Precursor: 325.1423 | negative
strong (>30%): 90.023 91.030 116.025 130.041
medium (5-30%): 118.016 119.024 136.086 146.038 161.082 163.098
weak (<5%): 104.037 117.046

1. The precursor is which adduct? [M-H]-
2. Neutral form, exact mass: 326.1491
3. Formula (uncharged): C16H18N6O2
4. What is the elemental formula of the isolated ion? C16H17N6O2-
5. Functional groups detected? amide, nitrile, morpholine, pyrimidine
6. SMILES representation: CN(C)c1nccc(C2CN(C(=O)c3c[nH]c(C#N)c3)CCO2)n1
7. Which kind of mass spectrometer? Bruker timsTOF Pro 2
8. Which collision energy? 60 eV
9. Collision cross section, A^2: 181.7
